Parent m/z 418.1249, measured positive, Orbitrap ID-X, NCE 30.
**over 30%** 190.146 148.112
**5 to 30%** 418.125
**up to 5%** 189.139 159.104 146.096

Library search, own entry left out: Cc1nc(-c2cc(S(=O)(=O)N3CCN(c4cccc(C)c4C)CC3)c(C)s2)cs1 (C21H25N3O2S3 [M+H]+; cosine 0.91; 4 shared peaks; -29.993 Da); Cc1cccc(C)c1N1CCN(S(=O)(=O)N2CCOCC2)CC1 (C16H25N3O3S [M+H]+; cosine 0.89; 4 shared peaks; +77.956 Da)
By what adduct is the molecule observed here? [M+H]+
What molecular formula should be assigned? C20H23N3O3S2
Peak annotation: 190.146 C12H18N2+; 189.139 C12H17N2+; 148.112 C10H14N+
How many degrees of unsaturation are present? 11
What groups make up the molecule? aniline nitrogen, sulfonamide, benzene ring, piperazine, thiophene
Structure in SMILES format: Cc1ccc(N2CCN(S(=O)(=O)c3cc(-c4cc(C)no4)cs3)CC2)c(C)c1
Exam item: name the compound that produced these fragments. 1-(2,4-DIMETHYLPHENYL)-4-{[4-(3-METHYL-1,2-OXAZOL-5-YL)THIOPHEN-2-YL]SULFONYL}PIPERAZINE
